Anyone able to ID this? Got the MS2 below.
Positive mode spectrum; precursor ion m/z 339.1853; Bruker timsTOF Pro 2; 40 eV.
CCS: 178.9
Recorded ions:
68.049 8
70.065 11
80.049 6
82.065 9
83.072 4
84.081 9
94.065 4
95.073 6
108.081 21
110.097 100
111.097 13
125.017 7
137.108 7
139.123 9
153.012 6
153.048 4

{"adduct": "[M+H]+", "precursor_ion": "C16H27N4O2S+", "diagnostic_ions": "70.065 = pyrrolinium (proline/pyrrolidine immonium)", "formula": "C16H26N4O2S", "groups": "tertiary amine; sulfonamide; pyrrolidine; pyrazole", "smiles": "CCn1cc(S(=O)(=O)N(C)C2CCN(C3CC3)C2)c(C2CC2)n1"}
